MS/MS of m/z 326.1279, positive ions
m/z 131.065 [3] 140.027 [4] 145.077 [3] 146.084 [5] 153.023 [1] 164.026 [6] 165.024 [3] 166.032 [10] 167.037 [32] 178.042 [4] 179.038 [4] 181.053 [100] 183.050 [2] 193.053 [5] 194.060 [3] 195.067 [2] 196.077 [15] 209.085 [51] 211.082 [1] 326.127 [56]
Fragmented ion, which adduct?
[M+H]+
Q: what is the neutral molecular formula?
C15H20ClN3O3
Structural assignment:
COC(=O)CNC(=O)CN1CCCN(C)c2ccc(Cl)cc21
Instrument:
Bruker timsTOF Pro 2
Collision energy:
stepped 20/40/60 eV
